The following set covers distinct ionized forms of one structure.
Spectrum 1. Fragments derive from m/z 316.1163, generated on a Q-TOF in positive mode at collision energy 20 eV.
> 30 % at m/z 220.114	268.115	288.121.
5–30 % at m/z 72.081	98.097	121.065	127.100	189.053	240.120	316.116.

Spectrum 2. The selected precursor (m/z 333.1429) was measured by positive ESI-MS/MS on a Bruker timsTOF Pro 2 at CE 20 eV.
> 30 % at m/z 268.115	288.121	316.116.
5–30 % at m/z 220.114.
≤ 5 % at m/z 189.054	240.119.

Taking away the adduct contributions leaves 332.1356 from 316.1163 as [M+H-NH3]+; 332.1356 from 333.1429 as [M+H]+.
FORMULA	C15H19F3N2O3
FRAGMENTS	from the [M+H-NH3]+ precursor, 288.121 C14H17F3NO2+, 268.115 C14H16F2NO2+, 240.120 C13H16F2NO+, 189.053 C9H8F3O+, 72.081 C4H10N+
SMILES	CC(Oc1ccccc1C(F)(F)F)C(=O)NCC(C)(C)C(N)=O
